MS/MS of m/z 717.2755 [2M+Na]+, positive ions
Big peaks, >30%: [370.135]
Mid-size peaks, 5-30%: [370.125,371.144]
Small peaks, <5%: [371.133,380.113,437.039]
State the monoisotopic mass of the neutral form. 347.1445
Deduce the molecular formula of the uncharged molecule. C18H19F2N3O2
Which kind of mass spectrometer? Bruker timsTOF Pro 2
CE: 20 eV
Collision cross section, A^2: 262.1
